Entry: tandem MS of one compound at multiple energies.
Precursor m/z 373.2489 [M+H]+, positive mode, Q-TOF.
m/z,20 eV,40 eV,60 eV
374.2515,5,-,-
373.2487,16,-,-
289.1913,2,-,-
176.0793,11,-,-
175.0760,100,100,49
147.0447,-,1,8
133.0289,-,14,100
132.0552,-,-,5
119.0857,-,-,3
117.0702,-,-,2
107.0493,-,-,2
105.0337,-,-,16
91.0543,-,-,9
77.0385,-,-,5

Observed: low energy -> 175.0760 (C11H11O2+) base peak; high energy -> 133.0289 (C8H5O2+) base peak.
Fragments: 175.0760 C11H11O2+, 133.0289 C8H5O2+, 105.0337 C7H5O+
Formula: C22H32N2O3
Smiles: CC1CN(C(=O)C(C)(C)C)CC(C)N1C(=O)c1cccc2c1OCC2(C)C
Name: 1-[4-(3,3-dimethyl-2,3-dihydro-1-benzofuran-7-carbonyl)-3,5-dimethylpiperazin-1-yl]-2,2-dimethylpropan-1-one
